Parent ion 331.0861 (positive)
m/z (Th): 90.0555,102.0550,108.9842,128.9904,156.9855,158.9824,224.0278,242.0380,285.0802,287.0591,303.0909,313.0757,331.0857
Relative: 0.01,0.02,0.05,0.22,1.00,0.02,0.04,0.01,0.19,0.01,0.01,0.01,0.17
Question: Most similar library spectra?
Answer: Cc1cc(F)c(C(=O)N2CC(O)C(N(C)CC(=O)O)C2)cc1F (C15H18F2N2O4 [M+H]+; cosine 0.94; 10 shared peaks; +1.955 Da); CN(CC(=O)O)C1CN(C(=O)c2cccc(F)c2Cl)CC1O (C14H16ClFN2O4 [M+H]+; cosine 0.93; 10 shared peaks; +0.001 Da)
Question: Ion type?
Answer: [M+H]+
Question: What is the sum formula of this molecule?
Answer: C14H16ClFN2O4
Question: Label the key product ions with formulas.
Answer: 285.0802 C13H15ClFN2O2+; 224.0278 C11H8ClFNO+; 156.9855 C7H3ClFO+; 128.9904 C6H3ClF+; 108.9842 C6H2Cl+
Question: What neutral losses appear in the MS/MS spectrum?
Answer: CH2O2 (formic acid (or H2O + CO)) to 285.0802
Question: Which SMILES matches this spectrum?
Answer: CN(CC(=O)O)C1CN(C(=O)c2ccc(Cl)cc2F)CC1O
Question: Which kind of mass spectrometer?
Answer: Bruker timsTOF Pro 2
Question: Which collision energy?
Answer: stepped 20/40/60 eV
Question: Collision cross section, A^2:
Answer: 175.1
